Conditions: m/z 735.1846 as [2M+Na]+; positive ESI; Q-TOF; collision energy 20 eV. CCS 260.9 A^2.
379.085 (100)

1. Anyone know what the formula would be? C16H21ClN2O3S
2. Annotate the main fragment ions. 379.085 C16H21ClN2NaO3S+
